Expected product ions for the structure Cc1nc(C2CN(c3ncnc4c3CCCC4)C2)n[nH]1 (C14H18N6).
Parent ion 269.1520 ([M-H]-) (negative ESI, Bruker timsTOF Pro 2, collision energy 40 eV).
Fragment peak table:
mz,intensity
269.1503,63
174.1038,250
172.0886,45
158.0724,64
148.0880,249
147.0925,113
146.0717,101
144.0554,47
143.0602,27
121.0764,22
120.0562,25
108.0568,999
96.0572,366
95.0492,32
CCS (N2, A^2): 173.9
